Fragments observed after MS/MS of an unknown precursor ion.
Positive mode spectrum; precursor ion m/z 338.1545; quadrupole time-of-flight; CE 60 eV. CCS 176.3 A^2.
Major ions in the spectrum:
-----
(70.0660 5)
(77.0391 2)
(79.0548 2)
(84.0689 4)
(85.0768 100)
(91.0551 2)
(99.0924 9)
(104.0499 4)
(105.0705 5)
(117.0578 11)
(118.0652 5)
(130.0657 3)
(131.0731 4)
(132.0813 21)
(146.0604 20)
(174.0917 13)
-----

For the [M+H]+ case the neutral comes to 338.1545 - 1.0073 = 337.1472 Da.
Accurate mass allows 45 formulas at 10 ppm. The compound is C16H23N3O3S (+3.6 ppm, 7 rings plus double bonds).
Working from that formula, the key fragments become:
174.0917 C11H12NO+, loss of C5H12N2O2S
146.0604 C9H8NO+, loss of C7H16N2O2S
132.0813 C9H10N+, loss of C7H14N2O3S
117.0578 C8H7N+, loss of C8H17N2O3S
99.0924 C5H11N2+, loss of C11H13NO3S
85.0768 C4H9N2+, loss of C12H15NO3S
70.0660 C4H8N+, loss of C12H16N2O3S
Fragment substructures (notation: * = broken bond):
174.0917 *c1ccc2c(c1)N(C(C)=O)CCC2
132.0813 *c1ccc2c(c1)N(*)CCC2
99.0924 *N1CCNCC1C
85.0768 *C1CNCCN1*
Match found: C16H23N3O3S / CC(=O)N1CCCc2ccc(S(=O)(=O)N3CCNCC3C)cc21
